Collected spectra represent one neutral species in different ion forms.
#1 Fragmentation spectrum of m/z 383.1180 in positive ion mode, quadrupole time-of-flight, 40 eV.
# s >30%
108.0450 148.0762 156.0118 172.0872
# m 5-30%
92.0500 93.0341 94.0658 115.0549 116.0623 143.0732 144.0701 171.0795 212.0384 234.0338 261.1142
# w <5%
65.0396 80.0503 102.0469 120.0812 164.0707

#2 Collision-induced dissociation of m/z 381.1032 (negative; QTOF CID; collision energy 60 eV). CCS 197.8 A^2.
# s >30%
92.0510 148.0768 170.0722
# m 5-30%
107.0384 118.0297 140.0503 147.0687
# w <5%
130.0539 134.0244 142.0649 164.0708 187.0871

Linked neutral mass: 382.1107 from 383.1180 as [M+H]+, 382.1105 from 381.1032 as [M-H]-
Q: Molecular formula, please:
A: C19H18N4O3S
Q: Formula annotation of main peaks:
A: from the [M-H]- precursor, 170.0722 C10H8N3-, 148.0768 C9H10NO-, 140.0503 C10H6N-, 118.0297 C7H4NO-, 92.0510 C6H6N-
Q: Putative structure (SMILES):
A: CCC(=O)Nc1ccc(S(=O)(=O)Nc2ccc(-c3ccccc3)nn2)cc1
